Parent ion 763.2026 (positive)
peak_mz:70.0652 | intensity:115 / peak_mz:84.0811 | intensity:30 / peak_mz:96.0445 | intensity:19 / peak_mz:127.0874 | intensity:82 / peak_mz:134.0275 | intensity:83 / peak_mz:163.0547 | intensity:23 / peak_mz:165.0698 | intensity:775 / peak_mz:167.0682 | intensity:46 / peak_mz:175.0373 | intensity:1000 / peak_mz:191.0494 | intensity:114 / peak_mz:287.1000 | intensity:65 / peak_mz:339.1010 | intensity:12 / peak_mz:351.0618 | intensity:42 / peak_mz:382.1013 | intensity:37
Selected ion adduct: [2M+H]+
Provide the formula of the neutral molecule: C14H18F3N3O4S
What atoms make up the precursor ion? C28H37F6N6O8S2+
Groups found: sulfonamide, urea, benzene ring, pyrrolidine, trifluoromethyl
Top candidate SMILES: CNS(=O)(=O)C1CCN(C(=O)NCc2ccc(OC(F)(F)F)cc2)C1
Instrument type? Bruker timsTOF Pro 2
Which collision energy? 60 eV
Collision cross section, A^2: 254.2
